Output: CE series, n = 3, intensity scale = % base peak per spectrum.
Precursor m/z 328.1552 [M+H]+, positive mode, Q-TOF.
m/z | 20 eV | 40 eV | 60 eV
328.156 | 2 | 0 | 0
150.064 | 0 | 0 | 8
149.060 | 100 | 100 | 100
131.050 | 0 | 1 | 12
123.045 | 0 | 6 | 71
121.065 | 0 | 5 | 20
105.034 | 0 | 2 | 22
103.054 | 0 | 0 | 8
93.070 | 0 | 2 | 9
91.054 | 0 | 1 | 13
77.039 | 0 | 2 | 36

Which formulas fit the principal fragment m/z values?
149.060 C9H9O2+, 131.050 C9H7O+, 123.045 C7H7O2+, 121.065 C8H9O+, 105.034 C7H5O+, 91.054 C7H7+, 77.039 C6H5+
Which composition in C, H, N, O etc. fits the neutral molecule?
C19H21NO4
Tentative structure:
COC(=O)c1cccc(CN(C)Cc2ccc3c(c2)OCCO3)c1
